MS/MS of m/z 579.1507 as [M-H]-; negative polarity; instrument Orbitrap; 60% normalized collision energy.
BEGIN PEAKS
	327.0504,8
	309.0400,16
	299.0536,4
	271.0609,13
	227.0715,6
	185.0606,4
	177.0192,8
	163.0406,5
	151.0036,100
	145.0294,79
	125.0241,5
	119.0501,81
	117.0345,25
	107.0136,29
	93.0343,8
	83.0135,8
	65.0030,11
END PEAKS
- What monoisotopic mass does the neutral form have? 580.1581
- What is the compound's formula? C30H28O12
- What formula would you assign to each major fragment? 151.0036 C7H3O4-, 145.0294 C9H5O2-, 119.0501 C8H7O-, 117.0345 C8H5O-, 107.0136 C6H3O2-
- Functional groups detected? ester; ketone; phenol; alcohol; benzene ring
- Proposed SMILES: O=C(C=Cc1ccc(O)cc1)OC1C(O)C(CO)OC(Oc2cc(O)c3c(c2)OC(c2ccc(O)cc2)CC3=O)C1O
- Molecule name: 7-[3-O-(4-Hydroxycinnamoyl)-beta-D-glucopyranosyloxy]-4',5-dihydroxyflavanone
